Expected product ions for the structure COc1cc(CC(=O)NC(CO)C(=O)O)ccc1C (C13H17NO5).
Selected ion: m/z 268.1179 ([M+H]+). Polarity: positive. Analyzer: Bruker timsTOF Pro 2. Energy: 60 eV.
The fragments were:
mz,intensity
77.0392,100
79.0546,30
91.0544,87
92.0623,35
102.0471,10
103.0545,49
105.0345,2
105.0703,29
115.0546,2
119.0497,4
120.0573,47
135.0807,39
